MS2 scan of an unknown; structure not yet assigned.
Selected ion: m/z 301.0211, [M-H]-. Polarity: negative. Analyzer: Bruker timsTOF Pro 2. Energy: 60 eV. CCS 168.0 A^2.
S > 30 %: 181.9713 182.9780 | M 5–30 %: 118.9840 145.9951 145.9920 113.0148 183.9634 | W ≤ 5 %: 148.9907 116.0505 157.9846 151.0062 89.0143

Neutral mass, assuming [M-H]-: 301.0211 + 1.0073 = 302.0284 Da.
Exam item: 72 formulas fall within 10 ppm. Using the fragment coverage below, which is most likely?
C10H8F2N4O3S -0.5 ppm, 100%
C15H11ClN2OS +1.0 ppm, 100%
C14H11N2O2PS +1.6 ppm, 100%
C11H12FN2O3PS -2.2 ppm, 100%
C12H12ClFN2O2S -2.7 ppm, 100%
Coverage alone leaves C15H11ClN2OS and C10H8F2N4O3S tied. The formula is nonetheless C15H11ClN2OS (+1.0 ppm, RDBE 11).
Fragment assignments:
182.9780 C7H4ClN2S-, loss of C8H6O
181.9713 C7H3ClN2S-, loss of C8H7O
145.9951 C7H2N2S-, loss of C8H8ClO
116.0505 C8H6N-, loss of C7H4ClNOS
Substructure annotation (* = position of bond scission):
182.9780 *Nc1nc2ccc(Cl)cc2s1
181.9713 *Nc1nc2ccc(Cl)cc2s1
145.9951 *Nc1nc2ccc(*)cc2s1
Best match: Cc1ccccc1C(=O)Nc1nc2ccc(Cl)cc2s1 [C15H11ClN2OS]
